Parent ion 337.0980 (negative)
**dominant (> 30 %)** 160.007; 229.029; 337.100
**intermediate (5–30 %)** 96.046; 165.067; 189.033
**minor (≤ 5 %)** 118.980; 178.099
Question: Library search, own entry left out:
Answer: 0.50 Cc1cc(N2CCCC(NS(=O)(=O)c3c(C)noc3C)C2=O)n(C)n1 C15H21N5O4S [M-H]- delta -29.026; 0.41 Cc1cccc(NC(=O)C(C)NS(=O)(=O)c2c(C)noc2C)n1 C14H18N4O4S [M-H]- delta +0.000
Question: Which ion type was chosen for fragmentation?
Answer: [M-H]-
Question: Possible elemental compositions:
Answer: C15H24Cl2O4 (+0.3 ppm), C12H12F2N8O2 (+0.4 ppm), C14H18N4O4S (+1.2 ppm), C17H20FO4P (-9.0 ppm); 81 CHNOPSFCl formulas within 10 ppm
Question: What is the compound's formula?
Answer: C14H18N4O4S
Question: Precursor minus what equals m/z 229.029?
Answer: C6H8N2
Question: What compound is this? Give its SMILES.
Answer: Cc1ccc(NC(=O)CN(C)S(=O)(=O)c2c(C)noc2C)nc1
Question: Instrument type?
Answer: Bruker timsTOF Pro 2
Question: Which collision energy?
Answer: 20 eV
Question: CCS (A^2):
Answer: 173.8
